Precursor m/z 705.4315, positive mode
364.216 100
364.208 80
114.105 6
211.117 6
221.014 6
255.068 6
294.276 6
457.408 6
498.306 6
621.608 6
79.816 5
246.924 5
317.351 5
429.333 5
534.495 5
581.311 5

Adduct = [2M+Na]+
Neutral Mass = 341.2216
Formula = C19H27N5O
Smiles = n1nn(Cc2cccnc2)cc1CN1CCOC(C2CCCCC2)C1
Instrument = Bruker timsTOF Pro 2
Collision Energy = 40 eV
Ccs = 272.4
